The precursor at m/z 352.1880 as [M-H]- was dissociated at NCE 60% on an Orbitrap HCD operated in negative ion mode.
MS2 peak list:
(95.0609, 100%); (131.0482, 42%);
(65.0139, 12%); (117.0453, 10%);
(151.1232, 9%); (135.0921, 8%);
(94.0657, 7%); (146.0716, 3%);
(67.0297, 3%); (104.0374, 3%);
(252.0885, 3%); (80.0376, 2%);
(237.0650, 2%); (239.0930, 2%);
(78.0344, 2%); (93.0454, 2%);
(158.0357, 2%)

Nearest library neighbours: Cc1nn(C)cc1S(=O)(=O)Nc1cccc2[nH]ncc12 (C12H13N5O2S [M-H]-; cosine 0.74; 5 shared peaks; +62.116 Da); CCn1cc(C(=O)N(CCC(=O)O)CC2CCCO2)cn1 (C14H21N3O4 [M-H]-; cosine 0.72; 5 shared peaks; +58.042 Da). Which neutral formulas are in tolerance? C13H23F4N7 (+0.5 ppm), C15H29F2N3O2S (+1.2 ppm), C14H28FN3O6 (-2.7 ppm), C18H23N7O (-3.2 ppm), C10H24FN9O4 (+4.9 ppm); 19 CHNOPSFCl formulas within 5 ppm. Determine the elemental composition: C18H23N7O. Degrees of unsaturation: 11. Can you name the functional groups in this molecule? amide; benzene ring; pyrazole. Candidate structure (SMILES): Cn1nnnc1-c1cccc(NC(=O)c2cnn(C(C)(C)C)c2CC)c1.
